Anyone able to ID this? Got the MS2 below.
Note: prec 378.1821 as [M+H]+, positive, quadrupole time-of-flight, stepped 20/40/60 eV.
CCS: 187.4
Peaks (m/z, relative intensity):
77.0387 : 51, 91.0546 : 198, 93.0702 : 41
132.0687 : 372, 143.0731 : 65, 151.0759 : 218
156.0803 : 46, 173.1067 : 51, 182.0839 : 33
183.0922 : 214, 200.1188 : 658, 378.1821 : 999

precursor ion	C22H24N3O3+
formula	C22H23N3O3
rdbe	13
smiles	COc1cccc(OC)c1CC(=O)Nc1c2c(nn1-c1ccccc1)CCC2
